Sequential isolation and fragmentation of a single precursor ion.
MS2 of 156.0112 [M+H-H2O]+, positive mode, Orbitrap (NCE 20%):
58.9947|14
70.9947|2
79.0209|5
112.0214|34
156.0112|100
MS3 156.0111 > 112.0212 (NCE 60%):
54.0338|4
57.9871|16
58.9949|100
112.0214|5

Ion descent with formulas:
C6H6NO2S+ -(CO2)-> C5H6NS+
{"formula": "C6H7NO3S", "smiles": "CC(O)c1ncc(C(=O)O)s1"}
